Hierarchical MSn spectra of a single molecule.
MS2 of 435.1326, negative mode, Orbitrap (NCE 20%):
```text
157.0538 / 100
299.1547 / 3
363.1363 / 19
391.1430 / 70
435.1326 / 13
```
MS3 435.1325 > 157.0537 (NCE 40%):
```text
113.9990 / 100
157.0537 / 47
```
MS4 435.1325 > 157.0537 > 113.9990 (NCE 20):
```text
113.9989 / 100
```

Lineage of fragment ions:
C22H20ClN6O2- -(C15H10N4O2)-> C7H10ClN2- -(C3H7)-> C4H3ClN2-
ADDUCT: [M-H]-
FORMULA: C22H21ClN6O2
CLASS: Benzenoids > Benzene and substituted derivatives > Biphenyls and derivatives
NAME: Losartan carboxylic acid
SMILES: CCCCc1nc(Cl)c(C(=O)O)n1Cc1ccc(-c2ccccc2-c2nn[nH]n2)cc1
